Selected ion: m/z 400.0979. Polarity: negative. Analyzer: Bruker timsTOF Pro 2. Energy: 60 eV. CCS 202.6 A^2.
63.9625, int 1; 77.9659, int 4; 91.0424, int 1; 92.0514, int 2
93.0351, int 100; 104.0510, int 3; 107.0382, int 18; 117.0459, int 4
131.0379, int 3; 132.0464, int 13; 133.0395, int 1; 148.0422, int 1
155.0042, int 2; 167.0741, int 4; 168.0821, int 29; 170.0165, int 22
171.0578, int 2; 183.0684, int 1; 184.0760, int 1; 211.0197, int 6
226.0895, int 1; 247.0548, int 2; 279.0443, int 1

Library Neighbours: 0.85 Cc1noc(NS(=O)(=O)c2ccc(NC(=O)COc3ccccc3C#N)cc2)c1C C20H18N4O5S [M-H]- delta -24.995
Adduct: [M-H]-
Neutral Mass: 401.1045
Formula: C19H19N3O5S
Smiles: Cc1noc(NS(=O)(=O)c2ccc(NC(=O)COc3ccccc3)cc2)c1C
Name: N-{4-[(3,4-dimethyl-1,2-oxazol-5-yl)sulfamoyl]phenyl}-2-phenoxyacetamide
